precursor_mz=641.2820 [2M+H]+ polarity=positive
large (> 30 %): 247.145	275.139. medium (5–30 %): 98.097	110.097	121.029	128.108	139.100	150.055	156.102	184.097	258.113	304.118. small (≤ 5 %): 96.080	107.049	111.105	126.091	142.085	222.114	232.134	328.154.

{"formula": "C16H20N2O5", "fragments": "304.118 C16H18NO5+; 275.139 C15H19N2O3+; 247.145 C14H19N2O2+; 156.102 C8H14NO2+; 150.055 C8H8NO2+; 121.029 C7H5O2+; 110.097 C7H12N+; 98.097 C6H12N+", "smiles": "CC1CCCN(C(=O)COc2ccc(C(N)=O)cc2)C1C(=O)O", "instrument": "Bruker timsTOF Pro 2", "collision_energy": "60 eV", "ccs": "235.3"}
